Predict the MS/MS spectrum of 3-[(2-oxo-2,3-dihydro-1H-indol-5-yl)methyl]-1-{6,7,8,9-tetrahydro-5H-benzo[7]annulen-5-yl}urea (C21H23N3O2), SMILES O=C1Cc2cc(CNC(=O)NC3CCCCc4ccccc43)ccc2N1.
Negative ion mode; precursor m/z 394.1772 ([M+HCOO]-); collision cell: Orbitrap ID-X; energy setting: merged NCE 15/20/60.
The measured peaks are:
41.9983 (31, CNO-), 44.9978 (20), 144.0456 (25, C9H6NO-), 161.0725 (7, C9H9N2O-), 348.1716 (100, C21H22N3O2-)
